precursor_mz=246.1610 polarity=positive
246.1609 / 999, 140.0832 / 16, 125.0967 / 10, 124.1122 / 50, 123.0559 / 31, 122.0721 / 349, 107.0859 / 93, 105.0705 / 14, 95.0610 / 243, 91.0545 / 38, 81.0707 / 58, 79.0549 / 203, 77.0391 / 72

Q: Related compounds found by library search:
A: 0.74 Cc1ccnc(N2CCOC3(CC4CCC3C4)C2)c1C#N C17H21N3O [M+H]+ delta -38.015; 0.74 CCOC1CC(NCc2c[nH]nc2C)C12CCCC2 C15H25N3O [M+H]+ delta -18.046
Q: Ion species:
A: [M+H-H2O]+
Q: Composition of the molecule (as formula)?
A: C14H21N3O2
Q: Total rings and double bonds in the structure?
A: 6
Q: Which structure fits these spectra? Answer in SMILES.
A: Cc1cc(CC(=O)NC2C3CCC(C3)C2CO)n[nH]1
Q: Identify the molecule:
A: N-[3-(hydroxymethyl)bicyclo[2.2.1]heptan-2-yl]-2-(5-methyl-1H-pyrazol-3-yl)acetamide
Q: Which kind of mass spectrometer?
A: Bruker timsTOF Pro 2
Q: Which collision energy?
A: stepped 20/40/60 eV
Q: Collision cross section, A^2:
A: 154.3
